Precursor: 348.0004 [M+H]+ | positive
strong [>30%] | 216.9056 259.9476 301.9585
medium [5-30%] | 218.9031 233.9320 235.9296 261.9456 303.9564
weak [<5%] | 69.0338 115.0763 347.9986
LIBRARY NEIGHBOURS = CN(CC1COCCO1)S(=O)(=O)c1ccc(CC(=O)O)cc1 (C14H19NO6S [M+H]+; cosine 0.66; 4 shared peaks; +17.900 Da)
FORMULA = C13H15BrClNO3
FRAGMENTS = 301.9585 C11H10BrClNO2+, 259.9476 C9H8BrClNO+, 216.9056 C7H3BrClO+
GROUPS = ester, amide, benzene ring, aryl chloride, aryl bromide
SMILES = CCOC(=O)CC(C)NC(=O)c1cccc(Br)c1Cl
INSTRUMENT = Bruker timsTOF Pro 2
COLLISION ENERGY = 20 eV
CCS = 167.3
